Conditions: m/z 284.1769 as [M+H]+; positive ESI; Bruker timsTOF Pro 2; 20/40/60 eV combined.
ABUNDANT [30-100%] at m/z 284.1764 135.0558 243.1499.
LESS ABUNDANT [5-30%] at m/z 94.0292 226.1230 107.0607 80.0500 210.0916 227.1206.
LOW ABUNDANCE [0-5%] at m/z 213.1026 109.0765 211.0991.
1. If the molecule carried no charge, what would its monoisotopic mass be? 283.1685
2. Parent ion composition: C17H22N3O+
3. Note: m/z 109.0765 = C6H9N2+
4. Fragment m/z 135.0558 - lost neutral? C10H15N
5. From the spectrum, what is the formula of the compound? C17H21N3O
6. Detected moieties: amide, benzene ring, pyrimidine
7. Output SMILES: c1nc(C)nc(C)c1C(=O)Nc1ccc(CC)c(CC)c1
